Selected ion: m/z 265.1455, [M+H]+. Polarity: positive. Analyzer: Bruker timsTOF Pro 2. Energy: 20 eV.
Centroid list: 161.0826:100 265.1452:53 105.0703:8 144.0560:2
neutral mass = 264.1375
precursor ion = C16H17N4+
fragments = 161.0826 C8H9N4+, 105.0703 C8H9+
formula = C16H16N4
rdbe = 11
groups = benzene ring, pyrimidine
smiles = CC(Nc1nc(N)nc2ccccc12)c1ccccc1
